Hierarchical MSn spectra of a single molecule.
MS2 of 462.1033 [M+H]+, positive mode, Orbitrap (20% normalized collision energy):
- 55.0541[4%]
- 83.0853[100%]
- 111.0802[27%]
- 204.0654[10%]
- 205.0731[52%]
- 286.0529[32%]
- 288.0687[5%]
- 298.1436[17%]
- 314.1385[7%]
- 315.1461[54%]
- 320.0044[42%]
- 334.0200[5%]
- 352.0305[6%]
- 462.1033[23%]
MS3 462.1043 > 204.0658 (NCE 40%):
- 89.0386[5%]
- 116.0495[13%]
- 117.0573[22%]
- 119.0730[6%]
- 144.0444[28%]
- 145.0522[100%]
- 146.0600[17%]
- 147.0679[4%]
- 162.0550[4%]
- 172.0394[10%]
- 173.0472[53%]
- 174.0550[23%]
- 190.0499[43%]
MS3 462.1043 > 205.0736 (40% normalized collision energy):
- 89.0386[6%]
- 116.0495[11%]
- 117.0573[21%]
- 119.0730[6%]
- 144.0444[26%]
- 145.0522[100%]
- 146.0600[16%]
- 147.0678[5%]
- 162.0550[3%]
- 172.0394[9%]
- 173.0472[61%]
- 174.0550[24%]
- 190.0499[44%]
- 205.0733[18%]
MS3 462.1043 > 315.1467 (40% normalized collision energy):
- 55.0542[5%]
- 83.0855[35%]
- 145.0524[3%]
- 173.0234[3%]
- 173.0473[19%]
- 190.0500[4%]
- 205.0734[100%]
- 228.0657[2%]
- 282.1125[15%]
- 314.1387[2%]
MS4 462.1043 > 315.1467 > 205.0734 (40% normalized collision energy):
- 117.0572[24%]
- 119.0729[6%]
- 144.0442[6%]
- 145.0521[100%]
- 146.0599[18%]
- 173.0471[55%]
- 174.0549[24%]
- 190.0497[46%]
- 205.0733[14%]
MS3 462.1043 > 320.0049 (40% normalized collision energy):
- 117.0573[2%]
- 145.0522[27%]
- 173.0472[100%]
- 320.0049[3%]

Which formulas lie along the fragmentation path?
C22H24NO6S2+ -(C11H14O3S2)-> C11H10NO3+
C22H24NO6S2+ -(C11H13O3S2)-> C11H11NO3+
C22H24NO6S2+ -(C4H3O2S2)-> C18H21NO4+ -(C7H10O)-> C11H11NO3+
C22H24NO6S2+ -(C8H14O2)-> C14H10NO4S2+
Chemical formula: C22H23NO6S2
Which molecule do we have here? methyl 5-[(cyclohexylcarbonyl)(2-thienylsulfonyl)amino]-2-methyl-1-benzofuran-3-carboxylate
Best-matching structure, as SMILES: C(=O)(OC)c1c(C)oc2ccc(N(C(=O)C3CCCCC3)S(=O)(=O)c3cccs3)cc12
